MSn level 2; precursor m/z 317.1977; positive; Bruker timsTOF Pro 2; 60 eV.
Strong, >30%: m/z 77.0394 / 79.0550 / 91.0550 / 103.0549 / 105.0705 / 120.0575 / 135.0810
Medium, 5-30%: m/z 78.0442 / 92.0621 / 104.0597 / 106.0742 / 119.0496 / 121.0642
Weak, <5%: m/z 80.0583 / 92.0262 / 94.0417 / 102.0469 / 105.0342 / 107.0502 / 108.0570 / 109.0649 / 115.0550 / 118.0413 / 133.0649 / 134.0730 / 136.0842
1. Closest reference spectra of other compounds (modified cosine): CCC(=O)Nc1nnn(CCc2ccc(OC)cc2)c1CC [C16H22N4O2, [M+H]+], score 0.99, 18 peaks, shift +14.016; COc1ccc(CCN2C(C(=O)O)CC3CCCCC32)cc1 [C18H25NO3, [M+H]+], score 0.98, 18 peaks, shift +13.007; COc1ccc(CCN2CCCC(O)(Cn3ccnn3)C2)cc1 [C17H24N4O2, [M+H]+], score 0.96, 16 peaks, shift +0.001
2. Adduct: [M+H]+
3. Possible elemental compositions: C10H24N10S (-0.6 ppm), C9H26ClFN8O (+0.7 ppm), C17H24N4O2 (+1.6 ppm), C12H25ClN8 (+4.3 ppm); 18 CHNOPSFCl formulas within 10 ppm
4. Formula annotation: C17H24N4O2
5. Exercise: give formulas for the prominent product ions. 105.0705 C8H9+; 103.0549 C8H7+; 77.0394 C6H5+
6. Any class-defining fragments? 91.0550 = benzyl/tropylium, 77.0394 = phenyl
7. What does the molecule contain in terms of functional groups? amide; methoxy; benzene ring
8. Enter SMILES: CCCC(=O)Nc1nnn(CCc2ccc(OC)cc2)c1CC
